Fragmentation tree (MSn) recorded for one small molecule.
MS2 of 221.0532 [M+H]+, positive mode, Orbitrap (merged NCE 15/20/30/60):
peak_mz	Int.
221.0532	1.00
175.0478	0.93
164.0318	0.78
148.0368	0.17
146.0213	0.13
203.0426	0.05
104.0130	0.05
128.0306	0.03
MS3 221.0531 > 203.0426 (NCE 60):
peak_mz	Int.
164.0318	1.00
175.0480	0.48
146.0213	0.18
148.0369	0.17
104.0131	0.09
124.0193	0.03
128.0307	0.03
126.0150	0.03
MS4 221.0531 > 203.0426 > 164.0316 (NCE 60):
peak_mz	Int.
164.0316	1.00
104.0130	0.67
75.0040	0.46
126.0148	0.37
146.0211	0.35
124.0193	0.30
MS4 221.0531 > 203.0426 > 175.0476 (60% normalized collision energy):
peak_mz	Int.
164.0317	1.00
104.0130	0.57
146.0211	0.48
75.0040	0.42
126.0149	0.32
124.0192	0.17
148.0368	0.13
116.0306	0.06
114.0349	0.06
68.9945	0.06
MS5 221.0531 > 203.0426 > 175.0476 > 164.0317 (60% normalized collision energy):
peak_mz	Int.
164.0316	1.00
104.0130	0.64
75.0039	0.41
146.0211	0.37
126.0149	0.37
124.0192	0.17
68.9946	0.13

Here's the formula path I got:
C8H8F3N2O2+ -(H2O)-> C8H6F3N2O+ -(C2HN)-> C6H5F3NO+
C8H8F3N2O2+ -(H2O)-> C8H6F3N2O+ -(CO)-> C7H6F3N2+
Molecular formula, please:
C8H7F3N2O2
What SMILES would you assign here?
C(F)(F)(F)c1ccc(NCC(=O)O)nc1
